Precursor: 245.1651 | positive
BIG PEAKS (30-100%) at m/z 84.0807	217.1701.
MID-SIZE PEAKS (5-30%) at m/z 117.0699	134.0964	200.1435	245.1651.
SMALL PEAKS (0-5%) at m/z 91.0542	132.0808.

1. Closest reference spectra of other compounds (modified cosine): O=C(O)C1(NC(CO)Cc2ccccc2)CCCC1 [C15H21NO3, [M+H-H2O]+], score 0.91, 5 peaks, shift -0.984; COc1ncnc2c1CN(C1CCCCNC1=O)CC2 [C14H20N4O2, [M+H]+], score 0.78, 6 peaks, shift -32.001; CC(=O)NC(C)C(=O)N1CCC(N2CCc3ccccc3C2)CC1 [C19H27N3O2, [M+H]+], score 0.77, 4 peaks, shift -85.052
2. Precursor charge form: [M+H]+
3. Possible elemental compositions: C15H20N2O (+1.1 ppm), C12H21FN2O2 (-3.6 ppm)
4. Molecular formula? C15H20N2O
5. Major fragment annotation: 217.1701 C14H21N2+, 200.1435 C14H18N+, 134.0964 C9H12N+, 117.0699 C9H9+, 91.0542 C7H7+, 84.0807 C5H10N+
6. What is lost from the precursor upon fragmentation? CO (carbon monoxide) to 217.1701; CH3NO (formamide (or NH3 + CO)) to 200.1435
7. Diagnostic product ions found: 91.0542 = benzyl/tropylium; 84.0807 = tetrahydropyridinium (piperidine type)
8. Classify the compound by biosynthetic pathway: Alkaloids > Lysine alkaloids
9. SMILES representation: C1C(Cc2ccccc2)NC(=O)C2CCCCN12
10. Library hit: Verruculotoxin
11. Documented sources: Talaromyces verruculosus
12. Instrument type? Orbitrap ID-X
13. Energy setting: NCE 30%
